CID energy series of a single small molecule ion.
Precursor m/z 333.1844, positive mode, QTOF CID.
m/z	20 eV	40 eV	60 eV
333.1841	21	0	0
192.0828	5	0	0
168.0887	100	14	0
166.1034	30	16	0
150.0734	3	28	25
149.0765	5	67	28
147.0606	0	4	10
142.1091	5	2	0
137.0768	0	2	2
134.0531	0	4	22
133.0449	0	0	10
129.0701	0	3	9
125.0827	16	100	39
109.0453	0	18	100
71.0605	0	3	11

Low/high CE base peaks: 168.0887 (C6H10N5O+) / 109.0453 (C7H6F+).
ADDUCT: [M+H]+
FORMULA: C16H21FN6O
SMILES: c1cc2c(cc1F)CCN(C(=O)NCc1nnc(N(C)C)[nH]1)C2C
